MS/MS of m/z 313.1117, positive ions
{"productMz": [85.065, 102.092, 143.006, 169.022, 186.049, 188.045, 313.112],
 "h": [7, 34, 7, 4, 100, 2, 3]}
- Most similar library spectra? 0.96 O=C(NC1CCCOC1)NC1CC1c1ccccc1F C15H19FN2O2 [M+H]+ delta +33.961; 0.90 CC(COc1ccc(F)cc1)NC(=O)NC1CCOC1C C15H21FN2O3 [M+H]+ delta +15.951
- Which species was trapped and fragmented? [M+H]+
- what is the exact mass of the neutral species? 312.1041
- Possible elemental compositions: C12H21FO6S (+0.4 ppm), C15H18ClFN2O2 (+1.1 ppm), C13H14F2N4O3 (+3.3 ppm), C9H18F5N2O2P (+5.8 ppm); 48 CHNOPSFCl formulas within 10 ppm
- Give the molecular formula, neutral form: C15H18ClFN2O2
- Formula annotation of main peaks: 186.049 C9H10ClFN+; 169.022 C9H7ClF+; 143.006 C7H5ClF+; 102.092 C5H12NO+; 85.065 C5H9O+
- Functional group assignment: urea, benzene ring, aryl fluoride, aryl chloride
- Structure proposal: C1(NC(=O)NC2CC2c2ccc(Cl)c(F)c2)CCOCC1
- Which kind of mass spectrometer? Bruker timsTOF Pro 2
- CE: 20 eV
- Collision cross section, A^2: 173.3
